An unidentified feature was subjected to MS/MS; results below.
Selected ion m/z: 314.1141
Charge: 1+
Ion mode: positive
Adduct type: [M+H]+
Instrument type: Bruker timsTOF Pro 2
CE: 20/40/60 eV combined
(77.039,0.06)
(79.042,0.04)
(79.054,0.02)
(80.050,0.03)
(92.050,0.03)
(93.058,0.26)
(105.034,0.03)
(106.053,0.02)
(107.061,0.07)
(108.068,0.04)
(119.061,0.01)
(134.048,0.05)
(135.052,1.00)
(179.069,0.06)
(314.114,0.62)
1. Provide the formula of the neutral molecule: C16H15N3O4
2. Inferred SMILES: O=C(NCc1ccncc1)C(=O)NCc1ccc2c(c1)OCO2
